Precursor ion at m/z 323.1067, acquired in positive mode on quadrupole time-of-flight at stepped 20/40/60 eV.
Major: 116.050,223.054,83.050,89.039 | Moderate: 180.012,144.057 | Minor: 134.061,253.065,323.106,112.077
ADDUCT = [M+H]+
NEUTRAL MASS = 322.0987
FRAGMENTS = 253.065 C11H13N2O3S+; 223.054 C10H11N2O2S+; 180.012 C8H6NO2S+; 116.050 C8H6N+; 89.039 C7H5+; 83.050 C5H7O+
FORMULA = C15H18N2O4S
GROUPS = nitrile, sulfonamide, benzene ring, morpholine
SMILES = Cc1cc(S(=O)(=O)N2CCOCC23CCOC3)ccc1C#N
